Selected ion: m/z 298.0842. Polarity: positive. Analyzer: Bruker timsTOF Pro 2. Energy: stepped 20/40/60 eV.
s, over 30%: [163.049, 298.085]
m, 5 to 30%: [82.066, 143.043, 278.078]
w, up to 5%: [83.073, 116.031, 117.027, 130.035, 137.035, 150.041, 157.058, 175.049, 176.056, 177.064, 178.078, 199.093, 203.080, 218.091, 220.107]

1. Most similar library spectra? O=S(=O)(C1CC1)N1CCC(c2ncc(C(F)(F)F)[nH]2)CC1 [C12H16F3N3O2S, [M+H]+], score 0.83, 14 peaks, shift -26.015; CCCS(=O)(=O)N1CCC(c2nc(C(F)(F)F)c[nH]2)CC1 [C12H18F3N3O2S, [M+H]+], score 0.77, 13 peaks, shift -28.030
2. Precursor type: [M+H]+
3. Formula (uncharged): C10H14F3N3O2S
4. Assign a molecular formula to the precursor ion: C10H15F3N3O2S+
5. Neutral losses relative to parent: FH (hydrogen fluoride) to 278.078
6. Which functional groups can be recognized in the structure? sulfonamide; piperidine; imidazole; trifluoromethyl
7. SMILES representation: CS(=O)(=O)N1CCC(c2ncc(C(F)(F)F)[nH]2)CC1
